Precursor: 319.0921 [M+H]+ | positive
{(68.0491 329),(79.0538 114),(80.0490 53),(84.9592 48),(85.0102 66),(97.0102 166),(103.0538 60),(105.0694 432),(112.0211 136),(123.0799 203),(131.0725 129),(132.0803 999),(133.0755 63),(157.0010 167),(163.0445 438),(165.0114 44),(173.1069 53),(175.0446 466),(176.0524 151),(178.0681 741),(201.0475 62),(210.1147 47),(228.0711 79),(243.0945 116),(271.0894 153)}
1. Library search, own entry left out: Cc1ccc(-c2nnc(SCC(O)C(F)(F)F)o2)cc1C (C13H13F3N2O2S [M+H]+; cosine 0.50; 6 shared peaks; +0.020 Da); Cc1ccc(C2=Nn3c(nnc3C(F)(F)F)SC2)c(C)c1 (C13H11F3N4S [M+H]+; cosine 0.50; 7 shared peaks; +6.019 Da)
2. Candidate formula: C16H18N2OS2
3. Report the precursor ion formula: C16H19N2OS2+
4. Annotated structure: Cc1cc(C)cc(-n2c(SC)nc3c(c2=O)SC(C)C3)c1
5. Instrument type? Orbitrap ID-X
6. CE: 60% (normalized)
